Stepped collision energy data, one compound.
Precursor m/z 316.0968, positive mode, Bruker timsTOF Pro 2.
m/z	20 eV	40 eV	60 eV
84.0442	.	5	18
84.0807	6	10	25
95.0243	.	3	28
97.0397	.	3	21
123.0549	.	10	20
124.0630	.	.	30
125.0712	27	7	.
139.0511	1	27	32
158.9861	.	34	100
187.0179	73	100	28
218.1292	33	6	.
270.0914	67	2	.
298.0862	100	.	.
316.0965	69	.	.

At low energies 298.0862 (C12H16N3O4S+) dominates the spectrum; 158.9861 (C4H3N2O3S+) does so at high energies.
{"adduct": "[M+H]+", "fragments": "298.0862 C12H16N3O4S+; 270.0914 C11H16N3O3S+; 187.0179 C6H7N2O3S+; 158.9861 C4H3N2O3S+; 125.0712 C6H9N2O+; 124.0630 C6H8N2O+; 123.0549 C6H7N2O+; 97.0397 C4H5N2O+", "formula": "C12H17N3O5S", "smiles": "O=C(O)C1CCCN(S(=O)(=O)c2cnn3c2OCCC3)C1", "name": "1-{5H,6H,7H-pyrazolo[3,2-b][1,3]oxazine-3-sulfonyl}piperidine-3-carboxylic acid"}
